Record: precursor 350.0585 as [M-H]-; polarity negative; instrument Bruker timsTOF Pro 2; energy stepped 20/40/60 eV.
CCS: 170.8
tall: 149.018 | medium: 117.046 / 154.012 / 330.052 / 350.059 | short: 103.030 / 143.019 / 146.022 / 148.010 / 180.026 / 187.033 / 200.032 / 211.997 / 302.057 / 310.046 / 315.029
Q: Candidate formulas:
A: C16H12F3N3OS (+1.3 ppm), C9H19ClFN3O6S (-2.7 ppm), C12H11FN7O3P (+3.6 ppm), C13H10F5N3O3 (+4.4 ppm), C11H19ClN5O2PS (-7.9 ppm); 111 CHNOPSFCl formulas within 10 ppm
Q: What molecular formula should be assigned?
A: C16H12F3N3OS
Q: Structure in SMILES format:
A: CC(Sc1ncc2ccccn12)C(=O)Nc1ccc(F)c(F)c1F
